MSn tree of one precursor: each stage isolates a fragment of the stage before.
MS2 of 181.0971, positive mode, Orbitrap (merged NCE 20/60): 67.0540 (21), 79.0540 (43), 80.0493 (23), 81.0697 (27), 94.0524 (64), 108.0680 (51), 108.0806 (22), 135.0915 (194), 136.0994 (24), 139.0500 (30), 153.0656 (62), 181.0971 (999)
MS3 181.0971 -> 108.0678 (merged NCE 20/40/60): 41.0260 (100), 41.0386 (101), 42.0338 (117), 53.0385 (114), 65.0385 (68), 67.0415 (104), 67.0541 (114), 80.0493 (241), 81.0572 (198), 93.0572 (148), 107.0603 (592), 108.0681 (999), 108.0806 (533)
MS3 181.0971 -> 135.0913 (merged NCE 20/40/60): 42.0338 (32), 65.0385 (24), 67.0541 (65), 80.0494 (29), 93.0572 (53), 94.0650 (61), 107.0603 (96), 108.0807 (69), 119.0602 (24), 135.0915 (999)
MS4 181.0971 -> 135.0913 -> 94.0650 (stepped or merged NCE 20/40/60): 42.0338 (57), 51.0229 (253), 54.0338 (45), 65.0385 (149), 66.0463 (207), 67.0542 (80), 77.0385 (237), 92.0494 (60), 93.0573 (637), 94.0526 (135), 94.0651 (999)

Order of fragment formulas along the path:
C9H13N2O2+ -(C3H5O2)-> C6H8N2+
C9H13N2O2+ -(CH2O2)-> C8H11N2+ -(C2H3N)-> C6H8N+
{"adduct": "[M+H]+", "formula": "C9H12N2O2", "name": "2-(4,5,6,7-tetrahydro-1H-1,3-benzodiazol-1-yl)acetic acid", "smiles": "O=C([O-])C[n+]1c[nH]c2c1CCCC2"}
